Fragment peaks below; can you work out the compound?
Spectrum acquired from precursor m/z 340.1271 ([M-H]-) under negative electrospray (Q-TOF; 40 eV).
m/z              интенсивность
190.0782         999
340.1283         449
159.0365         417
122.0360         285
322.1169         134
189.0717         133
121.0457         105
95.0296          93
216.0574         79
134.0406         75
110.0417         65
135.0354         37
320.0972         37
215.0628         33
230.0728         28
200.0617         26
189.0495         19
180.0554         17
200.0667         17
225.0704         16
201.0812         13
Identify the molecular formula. C19H17F2N3O. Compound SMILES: Cc1cc(NC(=O)CCc2ccc(F)cc2)n(-c2ccc(F)cc2)n1.
